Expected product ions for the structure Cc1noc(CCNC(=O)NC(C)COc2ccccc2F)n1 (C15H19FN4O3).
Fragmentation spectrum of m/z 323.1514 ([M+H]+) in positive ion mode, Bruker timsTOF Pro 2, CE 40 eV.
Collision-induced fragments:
Ion m/z, rel_int, assignment
170.098, 3, C9H13FNO+
154.061, 6, C6H8N3O2+
153.072, 19, C9H10FO+
128.083, 11, C5H10N3O+
125.041, 23, C7H6FO+
111.056, 4, 
111.025, 6, C6H4FO+
99.056, 100, C4H7N2O+
97.046, 3, C6H6F+
